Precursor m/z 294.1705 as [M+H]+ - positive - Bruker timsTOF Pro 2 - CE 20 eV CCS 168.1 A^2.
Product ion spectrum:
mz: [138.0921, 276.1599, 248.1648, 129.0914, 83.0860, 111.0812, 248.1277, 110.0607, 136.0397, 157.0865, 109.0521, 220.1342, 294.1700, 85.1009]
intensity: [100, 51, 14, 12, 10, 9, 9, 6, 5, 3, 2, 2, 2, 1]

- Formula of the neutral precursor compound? C16H23NO4
- Write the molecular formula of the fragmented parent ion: C16H24NO4+
- For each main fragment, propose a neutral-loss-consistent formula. 276.1599 C16H22NO3+; 248.1648 C15H22NO2+; 138.0921 C8H12NO+; 129.0914 C7H13O2+; 83.0860 C6H11+
- Parent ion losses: H2O (water) to 276.1599, CH2O2 (formic acid (or H2O + CO)) to 248.1648
- Best-matching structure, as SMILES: CCOc1ccccc1NC(=O)CC(CC)(CC)C(=O)O
- Which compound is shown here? 3-[(2-ethoxyphenyl)carbamoyl]-2,2-diethylpropanoic acid
